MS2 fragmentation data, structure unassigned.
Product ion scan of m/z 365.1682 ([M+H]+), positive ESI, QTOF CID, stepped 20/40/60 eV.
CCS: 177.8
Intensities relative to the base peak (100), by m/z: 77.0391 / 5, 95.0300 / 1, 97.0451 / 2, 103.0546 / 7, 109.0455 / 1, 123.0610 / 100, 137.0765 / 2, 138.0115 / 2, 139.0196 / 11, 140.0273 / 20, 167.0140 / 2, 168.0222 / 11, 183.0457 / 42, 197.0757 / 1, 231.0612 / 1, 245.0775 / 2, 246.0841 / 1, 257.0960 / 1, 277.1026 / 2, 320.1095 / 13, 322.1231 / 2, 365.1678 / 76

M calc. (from [M+H]+): 365.1682 - 1.0073 = 364.1609 Da
74 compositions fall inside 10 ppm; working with C19H22F2N2O3 (+3.0 ppm; RDBE 9).
MS2 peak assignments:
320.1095 C17H16F2NO3+, loss of dimethylamine or ethylamine (C2H7N)
183.0457 C9H8FO3+, loss of C10H15FN2
140.0273 C7H5FO2+, loss of C12H18FN2O
123.0610 C8H8F+, loss of C11H15FN2O3
103.0546 C8H7+, loss of C11H16F2N2O3
77.0391 C6H5+, loss of C13H18F2N2O3; phenyl
Bond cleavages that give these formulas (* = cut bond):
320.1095 *Cc1cc(CNC(=O)c2c(F)ccc(OC)c2OC)ccc1F
183.0457 *C(=O)c1c(F)ccc(OC)c1OC
123.0610 *Cc1ccc(F)c(C*)c1
Output: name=N-({3-[(dimethylamino)methyl]-4-fluorophenyl}methyl)-6-fluoro-2,3-dimethoxybenzamide; formula=C19H22F2N2O3; smiles=COc1ccc(F)c(C(=O)NCc2ccc(F)c(CN(C)C)c2)c1OC
